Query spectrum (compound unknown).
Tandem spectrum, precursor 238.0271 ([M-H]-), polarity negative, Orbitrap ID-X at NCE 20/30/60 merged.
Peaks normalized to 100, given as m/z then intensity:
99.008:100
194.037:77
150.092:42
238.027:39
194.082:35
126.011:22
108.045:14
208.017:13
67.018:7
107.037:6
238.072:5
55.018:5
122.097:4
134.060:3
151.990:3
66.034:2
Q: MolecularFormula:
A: C11H10ClNO3
Q: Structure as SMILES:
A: O=C(O)C1CC(=O)N(c2cccc(Cl)c2)C1
Q: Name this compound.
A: 1-(3-chlorophenyl)-5-oxopyrrolidine-3-carboxylic acid
